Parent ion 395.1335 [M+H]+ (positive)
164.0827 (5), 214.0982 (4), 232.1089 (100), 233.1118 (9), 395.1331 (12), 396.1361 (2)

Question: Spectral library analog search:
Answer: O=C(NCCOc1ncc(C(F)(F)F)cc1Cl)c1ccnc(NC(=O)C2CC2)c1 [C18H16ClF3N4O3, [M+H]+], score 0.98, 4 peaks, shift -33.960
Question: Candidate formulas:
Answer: C18H17F3N4O3 (+2.4 ppm), C12H19F5N4O5 (-3.4 ppm), C14H24FN4O4PS (+5.7 ppm), C11H25Cl2FN6O4 (-9.2 ppm), C24H23FS2 (+9.4 ppm); 166 CHNOPSFCl formulas within 10 ppm
Question: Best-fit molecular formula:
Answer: C18H17F3N4O3
Question: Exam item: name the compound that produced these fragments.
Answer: 2-cyclopropaneamido-N-(2-{[3-(trifluoromethyl)pyridin-2-yl]oxy}ethyl)pyridine-4-carboxamide
Question: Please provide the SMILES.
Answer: O=C(NCCOc1ncccc1C(F)(F)F)c1ccnc(NC(=O)C2CC2)c1
Question: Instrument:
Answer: Bruker timsTOF Pro 2
Question: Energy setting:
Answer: 20 eV
Question: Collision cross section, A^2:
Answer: 192.5
